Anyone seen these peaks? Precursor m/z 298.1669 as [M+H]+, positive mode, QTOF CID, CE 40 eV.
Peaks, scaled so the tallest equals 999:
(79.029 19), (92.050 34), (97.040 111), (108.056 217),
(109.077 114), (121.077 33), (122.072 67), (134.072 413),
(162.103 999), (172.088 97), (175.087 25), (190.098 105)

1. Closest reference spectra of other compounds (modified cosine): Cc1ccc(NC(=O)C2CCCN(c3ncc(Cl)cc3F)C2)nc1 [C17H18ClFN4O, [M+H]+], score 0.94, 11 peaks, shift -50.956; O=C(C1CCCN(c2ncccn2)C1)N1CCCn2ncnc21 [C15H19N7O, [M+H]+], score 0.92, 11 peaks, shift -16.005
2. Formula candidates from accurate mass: C16H19N5O (+2.2 ppm), C16H27NS2 (+3.8 ppm), C11H19F4N5 (+6.6 ppm), C11H25FN3O3P (-7.2 ppm), C13H23N5OS (-9.1 ppm); 19 CHNOPSFCl formulas within 10 ppm
3. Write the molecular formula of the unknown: C16H19N5O
4. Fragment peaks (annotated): 162.103 C9H12N3+; 134.072 C7H8N3+; 108.056 C5H6N3+
5. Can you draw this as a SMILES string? Cc1ccc(NC(=O)C2CCCN(c3ncccn3)C2)nc1
